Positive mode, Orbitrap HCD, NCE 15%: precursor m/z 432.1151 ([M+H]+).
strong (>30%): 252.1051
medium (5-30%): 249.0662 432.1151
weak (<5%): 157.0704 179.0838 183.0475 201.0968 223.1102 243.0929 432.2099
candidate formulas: C16H17ClF3N7O2 (-1.4 ppm), C21H22ClN3O3S (+1.8 ppm), C15H23F2NO9S (+3.9 ppm); 123 CHNOPSFCl formulas within 5 ppm
formula: C21H22ClN3O3S
smiles: CCCc1ccc(S(=O)(=O)N2CCCC2c2nc(-c3ccc(Cl)cc3)no2)cc1
name: 3-(4-CHLOROPHENYL)-5-[1-(4-PROPYLBENZENESULFONYL)PYRROLIDIN-2-YL]-1,2,4-OXADIAZOLE
